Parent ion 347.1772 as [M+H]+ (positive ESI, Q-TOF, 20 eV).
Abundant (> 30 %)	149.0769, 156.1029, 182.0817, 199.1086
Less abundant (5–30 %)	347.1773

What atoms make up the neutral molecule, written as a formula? C19H23FN2O3
functional_groups: lactone; urea; benzene ring; piperidine; aryl fluoride
Compound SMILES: O=C(NC1CCCc2cc(F)ccc21)N1CCC2(CCOC2=O)CC1
Identity: N-(6-fluoro-1,2,3,4-tetrahydronaphthalen-1-yl)-1-oxo-2-oxa-8-azaspiro[4.5]decane-8-carboxamide
